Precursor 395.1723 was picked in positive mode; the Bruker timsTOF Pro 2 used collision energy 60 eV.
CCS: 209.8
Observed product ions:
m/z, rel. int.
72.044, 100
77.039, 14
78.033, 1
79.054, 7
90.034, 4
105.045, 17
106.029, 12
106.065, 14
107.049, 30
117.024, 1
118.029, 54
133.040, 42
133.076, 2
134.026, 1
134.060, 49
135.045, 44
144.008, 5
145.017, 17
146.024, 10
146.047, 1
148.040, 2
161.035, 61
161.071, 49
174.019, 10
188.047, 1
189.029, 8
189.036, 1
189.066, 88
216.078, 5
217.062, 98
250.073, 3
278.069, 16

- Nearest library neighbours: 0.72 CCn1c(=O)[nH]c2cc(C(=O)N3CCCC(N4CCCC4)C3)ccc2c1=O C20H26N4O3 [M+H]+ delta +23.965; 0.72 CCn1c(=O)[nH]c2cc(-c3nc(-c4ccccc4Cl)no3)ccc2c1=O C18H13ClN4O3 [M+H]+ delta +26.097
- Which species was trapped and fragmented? [M+H]+
- Exact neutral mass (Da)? 394.1641
- Candidate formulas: C21H22N4O4 (+2.3 ppm), C19H27FN4S2 (-2.8 ppm), C19H24F2N4OS (+2.9 ppm), C11H20F6N8O (-3.6 ppm), C19H19FN8O (-4.0 ppm); 118 CHNOPSFCl formulas within 10 ppm
- Chemical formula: C21H22N4O4
- Which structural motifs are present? amide; benzene ring; pyrimidine
- Report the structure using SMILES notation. CCn1c(=O)[nH]c2cc(C(=O)Nc3ccc(C(=O)N(C)C)c(C)c3)ccc2c1=O
